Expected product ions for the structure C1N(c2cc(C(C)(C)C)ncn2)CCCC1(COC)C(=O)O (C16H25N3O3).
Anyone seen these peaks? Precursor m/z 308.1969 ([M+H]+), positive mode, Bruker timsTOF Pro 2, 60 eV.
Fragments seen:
#Product m/z	RA	Annotation
292.166	415	C15H22N3O3+
278.151	97	C14H20N3O3+
262.155	81	C14H20N3O2+
248.140	56	C13H18N3O2+
232.181	157	C14H22N3+
218.166	224	C13H20N3+
216.150	999	C13H18N3+
202.135	420	C12H16N3+
188.119	82	C11H14N3+
164.119	374	C9H14N3+
162.103	56	C9H12N3+
150.103	74	C8H12N3+
149.095	146
148.088	89	C8H10N3+
136.095	113
134.072	62	C7H8N3+
